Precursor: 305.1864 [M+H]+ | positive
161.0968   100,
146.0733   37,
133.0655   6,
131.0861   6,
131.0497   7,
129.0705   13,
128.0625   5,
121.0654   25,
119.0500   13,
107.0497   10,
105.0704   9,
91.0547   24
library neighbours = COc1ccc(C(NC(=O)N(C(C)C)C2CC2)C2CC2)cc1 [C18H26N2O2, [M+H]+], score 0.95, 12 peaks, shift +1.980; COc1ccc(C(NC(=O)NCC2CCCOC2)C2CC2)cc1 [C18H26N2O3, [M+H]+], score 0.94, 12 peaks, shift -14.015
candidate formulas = C17H24N2O3 (+1.4 ppm), C15H26F2N2S (+2.1 ppm), C15H29O4P (-4.0 ppm), C10H21FN8O2 (+6.5 ppm), C17H24F4 (-7.5 ppm); 15 CHNOPSFCl formulas within 10 ppm
formula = C17H24N2O3
smiles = COc1ccc(C(NC(=O)NC2(CO)CCC2)C2CC2)cc1
instrument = Bruker timsTOF Pro 2
collision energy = 40 eV
ccs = 172.2
